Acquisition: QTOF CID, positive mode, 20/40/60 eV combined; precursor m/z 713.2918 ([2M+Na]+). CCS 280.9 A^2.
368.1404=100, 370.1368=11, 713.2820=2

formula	C18H23N3O2S
precursor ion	C36H46N6NaO4S2+
